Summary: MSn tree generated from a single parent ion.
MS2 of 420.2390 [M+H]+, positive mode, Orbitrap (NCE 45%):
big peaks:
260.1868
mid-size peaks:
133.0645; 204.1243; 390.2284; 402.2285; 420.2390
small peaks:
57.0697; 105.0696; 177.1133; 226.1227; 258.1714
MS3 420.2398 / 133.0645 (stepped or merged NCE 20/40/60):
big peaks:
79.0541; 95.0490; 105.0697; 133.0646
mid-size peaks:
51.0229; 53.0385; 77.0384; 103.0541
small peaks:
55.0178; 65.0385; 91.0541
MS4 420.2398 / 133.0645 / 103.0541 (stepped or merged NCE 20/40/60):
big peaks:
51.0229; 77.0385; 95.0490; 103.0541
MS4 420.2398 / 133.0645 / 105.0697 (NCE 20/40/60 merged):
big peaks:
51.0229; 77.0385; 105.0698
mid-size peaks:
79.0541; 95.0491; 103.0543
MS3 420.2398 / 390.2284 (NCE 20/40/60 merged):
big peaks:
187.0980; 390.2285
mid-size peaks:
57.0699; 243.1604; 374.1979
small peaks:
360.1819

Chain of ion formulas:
C24H30N5O2+, minus C15H21N5O gives C9H9O+, minus CH2O gives C8H7+
C24H30N5O2+, minus C15H21N5O gives C9H9O+, minus CO gives C8H9+
C24H30N5O2+, minus CH2O gives C23H28N5O+
Formula: C24H29N5O2
Smiles: CC(C)(C)c1ccc2nnc(C3CCN(C(=O)C4COc5ccccc5C4)CC3)n2n1
